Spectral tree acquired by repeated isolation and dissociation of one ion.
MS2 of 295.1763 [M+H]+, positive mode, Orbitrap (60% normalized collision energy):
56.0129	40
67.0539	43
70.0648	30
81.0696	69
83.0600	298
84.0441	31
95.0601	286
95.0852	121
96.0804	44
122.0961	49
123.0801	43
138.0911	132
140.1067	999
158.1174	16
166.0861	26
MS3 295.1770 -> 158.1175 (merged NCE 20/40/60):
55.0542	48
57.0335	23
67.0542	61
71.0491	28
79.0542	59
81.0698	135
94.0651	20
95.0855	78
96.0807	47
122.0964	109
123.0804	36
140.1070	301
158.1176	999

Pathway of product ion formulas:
C14H23N4O3+ -(C6H7N3O)-> C8H16NO2+
Q: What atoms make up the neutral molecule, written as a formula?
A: C14H22N4O3
Q: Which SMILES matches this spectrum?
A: C1CCN(C(=O)NCc2cn[nH]c2C)C(CCC(=O)O)C1
